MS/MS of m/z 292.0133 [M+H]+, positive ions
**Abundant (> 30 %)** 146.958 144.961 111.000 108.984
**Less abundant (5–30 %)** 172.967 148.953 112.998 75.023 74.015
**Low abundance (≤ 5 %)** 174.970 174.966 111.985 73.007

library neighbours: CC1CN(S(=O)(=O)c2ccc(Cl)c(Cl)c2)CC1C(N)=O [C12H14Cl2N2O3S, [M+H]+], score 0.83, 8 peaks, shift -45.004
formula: C11H11Cl2NO4
rdbe: 6
smiles: CC(NC(=O)COc1cc(Cl)cc(Cl)c1)C(=O)O
name: (2R)-2-[2-(3,5-dichlorophenoxy)acetamido]propanoic acid
instrument: Bruker timsTOF Pro 2
collision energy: 60 eV
ccs: 167.6
